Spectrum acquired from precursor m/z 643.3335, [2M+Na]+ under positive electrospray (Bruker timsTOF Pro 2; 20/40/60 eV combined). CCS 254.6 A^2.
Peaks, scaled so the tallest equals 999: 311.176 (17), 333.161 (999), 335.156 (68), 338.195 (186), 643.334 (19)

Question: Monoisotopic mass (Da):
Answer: 310.1715
Question: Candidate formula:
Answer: C16H26N2O2S
Question: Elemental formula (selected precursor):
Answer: C32H52N4NaO4S2+
Question: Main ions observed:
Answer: 333.161 C16H26N2NaO2S+
